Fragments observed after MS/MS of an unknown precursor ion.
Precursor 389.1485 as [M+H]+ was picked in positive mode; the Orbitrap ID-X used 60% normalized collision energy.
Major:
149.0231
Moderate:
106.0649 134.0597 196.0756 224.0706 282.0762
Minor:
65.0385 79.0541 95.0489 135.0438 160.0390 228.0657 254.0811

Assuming [M+H]+, what neutral mass results? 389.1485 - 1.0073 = 388.1412 Da.
How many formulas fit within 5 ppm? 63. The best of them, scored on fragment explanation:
C17H21N6O3P -0.1 ppm, 88%
C18H20F4N2O3 +0.6 ppm, 88%
C16H17FN8O3 +1.2 ppm, 100%
C23H20N2O4 -2.8 ppm, 100%
C13H24ClF3N6S -3.0 ppm, 89%
Rather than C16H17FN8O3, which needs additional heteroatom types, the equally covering C23H20N2O4 is selected (-2.8 ppm, RDBE 15).
Fragment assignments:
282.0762 C16H12NO4+, loss of C7H9N
224.0706 C14H10NO2+, loss of C9H11NO2
196.0756 C13H10NO+, loss of C10H11NO3
149.0231 C8H5O3+, loss of C15H16N2O
134.0597 C8H8NO+, loss of C15H13NO3
106.0649 C7H8N+, loss of C16H13NO4
Structural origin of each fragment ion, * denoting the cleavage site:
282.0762 *C(=O)c1ccc(C)c(NC(=O)c2ccc3c(c2)OCO3)c1
149.0231 *C(=O)c1ccc2c(c1)OCO2
134.0597 *C(=O)N(C)c1ccccc1
106.0649 *N(C)c1ccccc1
The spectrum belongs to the C23H20N2O4 compound Cc1ccc(C(=O)N(C)c2ccccc2)cc1NC(=O)c1ccc2c(c1)OCO2.
